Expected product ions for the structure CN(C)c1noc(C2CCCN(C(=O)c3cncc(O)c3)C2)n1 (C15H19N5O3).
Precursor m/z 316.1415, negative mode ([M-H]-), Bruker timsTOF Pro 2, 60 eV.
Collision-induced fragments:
150.067:100[C7H8N3O-] 203.083:60[C11H11N2O2-] 201.068:35 93.022:30 94.030:25[C5H4NO-] 95.026:22[C4H3N2O-] 173.035:16 119.024:16[C6H3N2O-] 149.035:16[C7H5N2O2-] 163.052:13[C8H7N2O2-] 160.027:12 175.051:10[C9H7N2O2-] 147.020:9[C7H3N2O2-] 152.082:7[C7H10N3O-] 161.035:5[C8H5N2O2-] 121.039:5[C6H5N2O-] 120.045:3[C7H6NO-] 68.002:3[C2N2O-] 136.052:3[C6H6N3O-] 199.050:2
Ion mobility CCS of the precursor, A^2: 180.7
